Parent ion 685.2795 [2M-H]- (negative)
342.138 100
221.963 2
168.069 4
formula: C17H18FN5O2
smiles: n1c(NCC2CC(=O)N(C)C2c2cnn(C)c2)oc2ccc(F)cc12
instrument: Bruker timsTOF Pro 2
collision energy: stepped 20/40/60 eV
